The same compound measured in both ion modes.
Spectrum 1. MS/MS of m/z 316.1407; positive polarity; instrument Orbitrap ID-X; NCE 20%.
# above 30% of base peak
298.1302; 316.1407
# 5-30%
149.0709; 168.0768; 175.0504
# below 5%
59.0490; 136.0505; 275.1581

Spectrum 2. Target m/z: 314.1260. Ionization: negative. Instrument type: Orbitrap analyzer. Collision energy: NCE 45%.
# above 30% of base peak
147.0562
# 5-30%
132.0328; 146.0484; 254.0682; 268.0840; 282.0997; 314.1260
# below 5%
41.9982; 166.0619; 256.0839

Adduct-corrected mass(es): 315.1334 from 316.1407 as [M+H]+, 315.1333 from 314.1260 as [M-H]-.
formula: C15H17N5O3
fragments: from the [M+H]+ precursor, 298.1302 C15H16N5O2+, 175.0504 C9H7N2O2+, 168.0768 C7H10N3O2+, 149.0709 C8H9N2O+
smiles: COCCn1ccc(NC(=O)c2ccc3c(c2)[nH]c(=O)n3C)n1
